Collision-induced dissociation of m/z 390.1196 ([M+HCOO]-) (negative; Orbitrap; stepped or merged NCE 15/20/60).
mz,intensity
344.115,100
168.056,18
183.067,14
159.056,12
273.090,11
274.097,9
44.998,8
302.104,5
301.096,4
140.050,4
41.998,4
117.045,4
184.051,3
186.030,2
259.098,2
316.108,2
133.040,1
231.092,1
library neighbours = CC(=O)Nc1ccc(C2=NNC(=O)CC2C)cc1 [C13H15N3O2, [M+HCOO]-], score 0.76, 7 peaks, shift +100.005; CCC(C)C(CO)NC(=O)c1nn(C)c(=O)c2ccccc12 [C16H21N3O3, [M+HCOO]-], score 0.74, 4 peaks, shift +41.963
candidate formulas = C14H16ClN9 (-0.9 ppm), C13H26Cl2FN3S (+1.6 ppm), C11H16F5N5O2 (-3.0 ppm), C19H15N5O2 (-3.4 ppm), C17H14F3N5 (+3.7 ppm); 35 CHNOPSFCl formulas within 5 ppm
formula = C19H15N5O2
fragments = 344.115 C19H14N5O2-, 302.104 C17H12N5O-, 41.998 CNO-
name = N-(3-{3-[3-(1H-PYRAZOL-5-YL)PHENYL]-1,2,4-OXADIAZOL-5-YL}PHENYL)ACETAMIDE
smiles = CC(=O)Nc1cccc(-c2nc(-c3cccc(-c4ccn[nH]4)c3)no2)c1
